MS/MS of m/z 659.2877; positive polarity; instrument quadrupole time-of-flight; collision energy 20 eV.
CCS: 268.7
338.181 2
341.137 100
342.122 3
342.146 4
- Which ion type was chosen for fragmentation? [2M+Na]+
- Molecular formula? C19H18N4O
- Interpreted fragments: 341.137 C19H18N4NaO+
